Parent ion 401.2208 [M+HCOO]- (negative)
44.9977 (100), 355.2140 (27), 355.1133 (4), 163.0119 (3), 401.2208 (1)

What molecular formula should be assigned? C20H28N4O2. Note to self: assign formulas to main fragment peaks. 355.2140 C20H27N4O2-. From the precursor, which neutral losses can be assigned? CH2O2 (formic acid from the adduct) to 355.2140. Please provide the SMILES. CCn1ncc2cc(C(=O)NC3CCC4(CCOCC4)CC3)c(C)nc21. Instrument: Orbitrap ID-X. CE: NCE 15%.
